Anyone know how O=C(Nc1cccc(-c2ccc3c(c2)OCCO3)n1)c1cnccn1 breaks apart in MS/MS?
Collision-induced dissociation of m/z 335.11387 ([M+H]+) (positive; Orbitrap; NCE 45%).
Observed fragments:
abundant (>30%): m/z 212.07057, 230.08124, 255.07636
less abundant (5-30%): m/z 81.04439, 97.03933, 125.03420, 156.04408, 199.04999, 317.10361
low abundance (<5%): m/z 184.03919, 204.06549, 227.04477, 261.07730, 335.11472
